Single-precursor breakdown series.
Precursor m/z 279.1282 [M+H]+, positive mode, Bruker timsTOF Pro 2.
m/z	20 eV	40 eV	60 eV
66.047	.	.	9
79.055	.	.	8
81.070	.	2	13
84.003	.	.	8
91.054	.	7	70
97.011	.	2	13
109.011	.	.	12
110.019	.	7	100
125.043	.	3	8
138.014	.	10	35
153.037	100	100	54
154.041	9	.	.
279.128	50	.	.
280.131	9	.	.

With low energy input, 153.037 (C8H9OS+) is the prominent product ion; with high energy input, 110.019 (C6H6S+) is.
Identify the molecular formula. C13H18N4OS. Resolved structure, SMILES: CCc1sc(C(=O)NCc2nnc(C)n2C)cc1C.
